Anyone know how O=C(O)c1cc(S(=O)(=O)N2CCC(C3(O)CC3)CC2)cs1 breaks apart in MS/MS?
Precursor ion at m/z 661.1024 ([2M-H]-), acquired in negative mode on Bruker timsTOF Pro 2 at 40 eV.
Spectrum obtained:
286.0580:100[C12H16NO3S2-] 222.0960:93 194.0645:21 166.0677:7 161.9691:21[C4H4NO2S2-] 146.9569:15[C4H3O2S2-] 138.0926:2[C8H12NO-]
CCS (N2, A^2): 239.1
